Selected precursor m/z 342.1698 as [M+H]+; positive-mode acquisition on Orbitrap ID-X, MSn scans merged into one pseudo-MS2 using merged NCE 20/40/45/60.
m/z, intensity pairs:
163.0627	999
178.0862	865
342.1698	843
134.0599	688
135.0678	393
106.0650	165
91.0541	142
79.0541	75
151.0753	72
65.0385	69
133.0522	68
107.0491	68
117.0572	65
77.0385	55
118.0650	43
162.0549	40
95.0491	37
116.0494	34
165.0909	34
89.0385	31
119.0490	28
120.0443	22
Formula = C20H23NO4
Smiles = COc1cc2c(cc1O)CCN1Cc3c(ccc(OC)c3OC)CC21
Name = (+)-Corypalmine
Reported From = Annona leptopetala, Guatteria friesiana, Corydalis turtschaninovii and 11 more
